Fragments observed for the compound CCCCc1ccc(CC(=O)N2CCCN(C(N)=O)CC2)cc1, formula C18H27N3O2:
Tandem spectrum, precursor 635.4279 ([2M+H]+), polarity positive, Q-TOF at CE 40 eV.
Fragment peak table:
101.108; 12 | 127.087; 18 | 144.114; 6 | 275.211; 22 | 301.192; 23 | 318.218; 100
